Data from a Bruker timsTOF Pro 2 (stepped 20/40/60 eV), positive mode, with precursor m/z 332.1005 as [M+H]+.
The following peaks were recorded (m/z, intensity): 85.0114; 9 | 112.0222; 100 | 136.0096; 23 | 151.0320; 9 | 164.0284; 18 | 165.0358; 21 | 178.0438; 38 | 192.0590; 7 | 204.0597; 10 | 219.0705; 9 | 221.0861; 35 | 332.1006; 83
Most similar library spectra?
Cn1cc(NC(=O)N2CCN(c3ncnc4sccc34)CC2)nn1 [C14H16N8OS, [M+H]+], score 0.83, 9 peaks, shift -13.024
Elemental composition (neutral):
C15H17N5S2
Interpreted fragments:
221.0861 C10H13N4S+; 178.0438 C8H8N3S+; 112.0222 C5H6NS+
Functional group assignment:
tertiary amine; piperazine; thiophene; thiazole; pyrimidine
Elucidated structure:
Cc1ncsc1CN1CCN(c2ncnc3sccc23)CC1
